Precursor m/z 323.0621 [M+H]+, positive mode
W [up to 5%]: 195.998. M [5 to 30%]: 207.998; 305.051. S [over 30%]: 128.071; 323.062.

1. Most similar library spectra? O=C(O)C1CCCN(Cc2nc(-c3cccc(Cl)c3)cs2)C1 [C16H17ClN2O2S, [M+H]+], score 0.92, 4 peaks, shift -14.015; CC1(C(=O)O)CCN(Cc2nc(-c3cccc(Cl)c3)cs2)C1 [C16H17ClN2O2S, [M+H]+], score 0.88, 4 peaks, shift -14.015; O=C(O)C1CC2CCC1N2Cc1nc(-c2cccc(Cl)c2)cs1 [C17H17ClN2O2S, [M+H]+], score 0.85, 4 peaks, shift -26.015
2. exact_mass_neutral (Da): 322.0543
3. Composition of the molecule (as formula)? C15H15ClN2O2S
4. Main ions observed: 305.051 C15H14ClN2OS+; 207.998 C10H7ClNS+; 128.071 C6H10NO2+
5. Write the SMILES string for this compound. O=C(O)C1CCN(Cc2nc(-c3cccc(Cl)c3)cs2)C1
6. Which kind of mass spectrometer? Bruker timsTOF Pro 2
7. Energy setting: 20 eV
8. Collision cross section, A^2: 173.8
